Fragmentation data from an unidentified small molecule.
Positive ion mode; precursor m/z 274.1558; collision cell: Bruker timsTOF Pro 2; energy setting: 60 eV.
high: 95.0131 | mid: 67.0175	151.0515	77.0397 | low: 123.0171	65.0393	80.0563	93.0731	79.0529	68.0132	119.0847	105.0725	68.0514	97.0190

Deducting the [M+H]+ adduct from the precursor gives 274.1558 - 1.0073 = 273.1485 Da.
Within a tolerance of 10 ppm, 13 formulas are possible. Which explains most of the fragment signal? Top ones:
C12H20FN3O3 -1.3 ppm, 95%
C15H19N3O2 +2.9 ppm, 96%
C13H24NO3P -3.1 ppm, 94%
Candidate C15H19N3O2 preferred (+2.9 ppm, RDBE 8); candidates such as C12H20FN3O3 achieve the same coverage only with more heteroatom kinds.
Taking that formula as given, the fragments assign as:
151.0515 C7H7N2O2+, loss of C8H13N
123.0171 C5H3N2O2+, loss of C10H17N
77.0397 C6H5+, loss of C9H15N3O2
Fragmentation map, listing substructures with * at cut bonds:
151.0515 *C(=O)c1ccc(=O)n(CC)n1
123.0171 *C(=O)c1ccc(=O)n(*)n1
77.0397 *C1CC=CCC1*
Structure: CCn1nc(C(=O)N2CC3CC=CCC3C2)ccc1=O (C15H19N3O2).
